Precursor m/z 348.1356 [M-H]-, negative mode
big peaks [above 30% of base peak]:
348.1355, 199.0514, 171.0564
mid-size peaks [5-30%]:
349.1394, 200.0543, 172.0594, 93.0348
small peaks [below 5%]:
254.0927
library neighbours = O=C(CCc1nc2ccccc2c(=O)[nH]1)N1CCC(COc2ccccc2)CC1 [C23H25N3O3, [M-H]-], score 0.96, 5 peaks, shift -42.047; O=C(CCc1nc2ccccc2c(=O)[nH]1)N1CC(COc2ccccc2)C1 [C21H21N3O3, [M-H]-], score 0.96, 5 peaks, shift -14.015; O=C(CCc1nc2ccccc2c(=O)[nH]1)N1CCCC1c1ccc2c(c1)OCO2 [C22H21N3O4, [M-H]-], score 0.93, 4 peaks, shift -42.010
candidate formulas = C20H19N3O3 (+0.7 ppm), C15H28ClN3S2 (+4.5 ppm), C13H16FN9O2 (+5.1 ppm), C20H22ClF2N (+5.7 ppm); 65 CHNOPSFCl formulas within 10 ppm
formula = C20H19N3O3
precursor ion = C20H18N3O3-
fragments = 199.0514 C11H7N2O2-; 171.0564 C10H7N2O-; 93.0348 C6H5O-
smiles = O=C(CCc1nc2ccccc2c(=O)[nH]1)N1CC(Oc2ccccc2)C1
instrument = Bruker timsTOF Pro 2
collision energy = stepped 20/40/60 eV
ccs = 183.3
